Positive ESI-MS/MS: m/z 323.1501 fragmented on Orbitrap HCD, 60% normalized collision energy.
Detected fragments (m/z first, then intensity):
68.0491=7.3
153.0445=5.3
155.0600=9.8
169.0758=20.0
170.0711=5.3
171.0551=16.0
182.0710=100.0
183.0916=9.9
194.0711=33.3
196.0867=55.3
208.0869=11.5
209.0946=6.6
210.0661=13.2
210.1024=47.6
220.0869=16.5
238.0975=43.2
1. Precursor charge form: [M+H]+
2. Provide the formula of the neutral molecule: C18H18N4O2
3. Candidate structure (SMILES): N#Cc1cc2ccccc2nc1N1CCOC(C(=O)NC2CC2)C1
